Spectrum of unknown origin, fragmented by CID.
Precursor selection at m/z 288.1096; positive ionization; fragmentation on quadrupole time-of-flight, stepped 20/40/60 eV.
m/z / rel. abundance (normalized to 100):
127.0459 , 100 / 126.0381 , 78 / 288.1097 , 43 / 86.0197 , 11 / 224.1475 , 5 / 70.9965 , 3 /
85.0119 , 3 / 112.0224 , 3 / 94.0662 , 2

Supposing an [M+H]+ ion, M works out to 288.1096 - 1.0073 = 287.1023 Da.
Accurate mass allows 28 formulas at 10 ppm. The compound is C13H21NO2S2 (+3.3 ppm, 4 rings plus double bonds).
What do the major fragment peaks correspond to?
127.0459 C6H9NS+, loss of C7H13O2S
126.0381 C6H8NS+, loss of C7H14O2S
112.0224 C5H6NS+, loss of C8H16O2S
86.0197 C4H6S+, loss of C9H16NO2S
85.0119 C4H5S+, loss of C9H17NO2S
70.9965 C3H3S+, loss of C10H19NO2S
Substructure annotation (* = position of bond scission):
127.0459 *Cc1nc(C)c(C)s1
126.0381 *Cc1nc(C)c(C)s1
112.0224 *c1nc(C)c(C)s1
Best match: 2-(cyclohexylmethanesulfonylmethyl)-4,5-dimethyl-1,3-thiazole (C13H21NO2S2), SMILES Cc1nc(CS(=O)(=O)CC2CCCCC2)sc1C
